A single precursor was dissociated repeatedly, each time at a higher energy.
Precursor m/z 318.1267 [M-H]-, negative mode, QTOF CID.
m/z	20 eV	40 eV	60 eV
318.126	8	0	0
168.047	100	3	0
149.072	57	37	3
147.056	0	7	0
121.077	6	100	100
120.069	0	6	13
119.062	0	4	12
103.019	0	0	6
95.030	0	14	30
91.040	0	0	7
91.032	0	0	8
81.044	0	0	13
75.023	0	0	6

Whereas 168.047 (C8H7FNO2-) is the most intense fragment under gentle conditions, 121.077 (C7H9N2-) prevails under harsh ones.
Q: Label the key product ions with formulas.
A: 168.047 C8H7FNO2-, 149.072 C8H9N2O-, 121.077 C7H9N2-, 120.069 C7H8N2-, 119.062 C7H7N2-, 95.030 C6H4F-, 81.044 C4H5N2-
Q: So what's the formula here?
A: C16H18FN3O3
Q: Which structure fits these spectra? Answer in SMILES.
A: COc1ccc(F)cc1C(=O)NC1(c2nc(C)c[nH]2)CCOC1
